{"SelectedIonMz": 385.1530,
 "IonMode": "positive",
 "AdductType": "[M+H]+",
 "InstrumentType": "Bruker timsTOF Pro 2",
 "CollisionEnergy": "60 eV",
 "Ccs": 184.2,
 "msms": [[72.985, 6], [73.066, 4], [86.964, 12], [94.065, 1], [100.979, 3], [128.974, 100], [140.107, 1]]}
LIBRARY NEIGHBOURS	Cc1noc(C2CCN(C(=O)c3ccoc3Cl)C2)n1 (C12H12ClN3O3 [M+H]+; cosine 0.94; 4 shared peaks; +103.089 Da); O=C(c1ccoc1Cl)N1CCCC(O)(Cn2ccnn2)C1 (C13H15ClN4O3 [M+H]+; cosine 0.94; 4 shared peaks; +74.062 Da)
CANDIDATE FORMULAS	C18H25ClN2O5 (+1.4 ppm), C12H23ClF2N8S (+8.9 ppm), C20H27ClFO2P (+9.4 ppm); 114 CHNOPSFCl formulas within 10 ppm
FORMULA	C18H25ClN2O5
SMILES	CCC(OC)C(=O)N1CCOC2(CCN(C(=O)c3ccoc3Cl)CC2)C1
